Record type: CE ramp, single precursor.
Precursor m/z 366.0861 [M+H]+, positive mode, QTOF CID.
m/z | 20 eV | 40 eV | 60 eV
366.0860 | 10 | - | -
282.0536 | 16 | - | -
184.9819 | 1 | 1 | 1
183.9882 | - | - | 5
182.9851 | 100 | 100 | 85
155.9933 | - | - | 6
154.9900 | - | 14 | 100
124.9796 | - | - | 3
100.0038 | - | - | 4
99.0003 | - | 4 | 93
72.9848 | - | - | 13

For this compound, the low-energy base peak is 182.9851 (C8H4ClO3+) and the high-energy base peak is 154.9900 (C7H4ClO2+).
Deduce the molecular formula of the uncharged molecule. C16H16ClN3O5
Inferred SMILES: COC1CC(c2nnc(C)o2)N(C(=O)c2cc(Cl)c3c(c2)OCO3)C1
